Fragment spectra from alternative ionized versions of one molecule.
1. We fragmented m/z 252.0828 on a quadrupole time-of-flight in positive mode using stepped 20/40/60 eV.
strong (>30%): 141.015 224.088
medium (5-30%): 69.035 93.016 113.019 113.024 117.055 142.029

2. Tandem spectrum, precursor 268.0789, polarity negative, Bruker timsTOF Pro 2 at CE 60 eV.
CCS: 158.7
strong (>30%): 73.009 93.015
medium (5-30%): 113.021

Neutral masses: 269.0861 from 252.0828 as [M+H-H2O]+, 269.0862 from 268.0789 as [M-H]-.
- Assigned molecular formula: C13H13F2NO3
- Annotate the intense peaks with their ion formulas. from the [M-H]- precursor, 113.021 C6H3F2-, 93.015 C6H2F-, 73.009 C6H-
- Elucidated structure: O=C(O)C1CCCCN1C(=O)c1cc(F)cc(F)c1
- Can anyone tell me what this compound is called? 1-(3,5-difluorobenzoyl)piperidine-2-carboxylic acid
